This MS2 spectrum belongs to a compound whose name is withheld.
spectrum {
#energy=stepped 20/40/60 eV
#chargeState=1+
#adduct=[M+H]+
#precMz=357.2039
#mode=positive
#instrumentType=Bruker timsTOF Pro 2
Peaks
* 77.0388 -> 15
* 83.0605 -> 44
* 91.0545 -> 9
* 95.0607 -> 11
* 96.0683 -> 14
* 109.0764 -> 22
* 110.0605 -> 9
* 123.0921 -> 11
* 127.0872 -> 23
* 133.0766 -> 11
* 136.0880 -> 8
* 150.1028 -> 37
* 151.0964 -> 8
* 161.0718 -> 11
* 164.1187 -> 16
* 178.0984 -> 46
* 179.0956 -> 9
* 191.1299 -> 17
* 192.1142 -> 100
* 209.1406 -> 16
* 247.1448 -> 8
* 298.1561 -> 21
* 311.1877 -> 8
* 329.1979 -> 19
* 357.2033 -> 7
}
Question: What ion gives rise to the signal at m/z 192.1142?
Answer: C10H14N3O+
Question: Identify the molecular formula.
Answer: C18H24N6O2
Question: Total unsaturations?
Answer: 10
Question: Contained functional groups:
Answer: amide; lactam; imidazole; alkyne
Question: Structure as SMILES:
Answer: C#CCCC1(CCC(=O)NC2CCC(=O)N(C)C2c2nccn2C)N=N1
